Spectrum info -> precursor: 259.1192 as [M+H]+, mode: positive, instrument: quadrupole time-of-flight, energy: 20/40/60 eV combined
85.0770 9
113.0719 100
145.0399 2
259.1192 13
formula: C13H14N4O2
fragments: 113.0719 C5H9N2O+, 85.0770 C4H9N2+
smiles: CN1CCN(c2nc(-c3ccccc3)no2)CC1=O
